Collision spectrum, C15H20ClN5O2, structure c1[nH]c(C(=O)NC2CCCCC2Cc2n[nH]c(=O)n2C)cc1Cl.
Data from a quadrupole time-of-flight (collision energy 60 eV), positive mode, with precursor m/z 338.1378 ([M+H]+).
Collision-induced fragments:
[79.0547, 39](C6H7+) [81.0702, 100](C6H9+) [112.0516, 99](C4H6N3O+) [113.0589, 70] [114.0675, 22](C4H8N3O+) [127.9911, 34](C5H3ClNO+) [194.1301, 64]
CCS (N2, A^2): 184.6
